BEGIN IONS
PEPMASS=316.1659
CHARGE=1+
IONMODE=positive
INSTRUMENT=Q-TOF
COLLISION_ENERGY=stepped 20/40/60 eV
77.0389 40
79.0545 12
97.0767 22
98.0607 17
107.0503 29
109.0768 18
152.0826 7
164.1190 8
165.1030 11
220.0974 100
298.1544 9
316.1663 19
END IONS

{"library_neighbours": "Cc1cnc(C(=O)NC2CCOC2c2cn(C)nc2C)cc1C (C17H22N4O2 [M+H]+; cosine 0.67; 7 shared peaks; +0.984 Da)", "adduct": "[M+H]+", "candidate_formulas": "C17H21N3O3 (+1.1 ppm), C17H24ClF2N (+6.6 ppm), C10H26FN5OS2 (+7.4 ppm), C13H27ClFNO4 (-8.4 ppm); 34 CHNOPSFCl formulas within 10 ppm", "formula": "C17H21N3O3", "fragments": "220.0974 C12H14NO3+, 165.1030 C9H13N2O+, 109.0768 C6H9N2+, 107.0503 C7H7O+, 98.0607 C5H8NO+, 97.0767 C5H9N2+, 79.0545 C6H7+, 77.0389 C6H5+", "diagnostic_ions": "77.0389 = phenyl", "smiles": "Cc1c(C2OCCC2NC(=O)COc2ccccc2)cnn1C", "name": "N-[(2R,3S)-2-(1,5-dimethyl-1H-pyrazol-4-yl)oxolan-3-yl]-2-phenoxyacetamide"}
